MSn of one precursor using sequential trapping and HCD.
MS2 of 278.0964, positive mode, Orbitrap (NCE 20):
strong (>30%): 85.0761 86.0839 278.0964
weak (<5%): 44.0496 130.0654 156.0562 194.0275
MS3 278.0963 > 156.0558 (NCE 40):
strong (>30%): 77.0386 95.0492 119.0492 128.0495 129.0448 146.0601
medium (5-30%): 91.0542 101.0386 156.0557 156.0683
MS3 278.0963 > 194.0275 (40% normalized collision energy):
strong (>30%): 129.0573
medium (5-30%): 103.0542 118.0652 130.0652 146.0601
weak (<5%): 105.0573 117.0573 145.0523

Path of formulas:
C13H16N3O2S+ -(C4H8N2)-> C9H8NO2S+
What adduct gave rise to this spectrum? [M+H]+
Which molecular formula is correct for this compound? C13H15N3O2S
Compound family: Isoquinolines and derivatives
Give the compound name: C-1
Assigned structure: O=S(=O)(c1cccc2cnccc12)N1CCNCC1
